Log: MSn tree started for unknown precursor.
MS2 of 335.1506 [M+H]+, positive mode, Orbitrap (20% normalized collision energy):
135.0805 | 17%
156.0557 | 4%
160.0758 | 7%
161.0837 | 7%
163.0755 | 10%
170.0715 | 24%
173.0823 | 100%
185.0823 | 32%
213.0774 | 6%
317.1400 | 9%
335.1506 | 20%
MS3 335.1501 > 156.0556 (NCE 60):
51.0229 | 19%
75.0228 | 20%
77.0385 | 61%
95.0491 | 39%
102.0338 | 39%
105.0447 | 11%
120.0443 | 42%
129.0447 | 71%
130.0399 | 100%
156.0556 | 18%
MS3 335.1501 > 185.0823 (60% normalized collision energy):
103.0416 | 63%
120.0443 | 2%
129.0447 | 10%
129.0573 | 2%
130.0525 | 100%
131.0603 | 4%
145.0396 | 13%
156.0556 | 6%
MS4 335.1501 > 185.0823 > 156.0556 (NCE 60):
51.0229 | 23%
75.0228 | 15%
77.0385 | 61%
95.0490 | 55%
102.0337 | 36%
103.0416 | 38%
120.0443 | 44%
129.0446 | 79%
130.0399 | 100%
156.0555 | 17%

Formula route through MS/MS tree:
C19H19N4O2+ -(C10H13NO2)-> C9H6N3+
C19H19N4O2+ -(C9H10O2)-> C10H9N4+ -(CH3N)-> C9H6N3+
formula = C19H18N4O2
smiles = Cc1cc(C)cc(OCC(=O)NN=Cc2cnc3ccccc3n2)c1
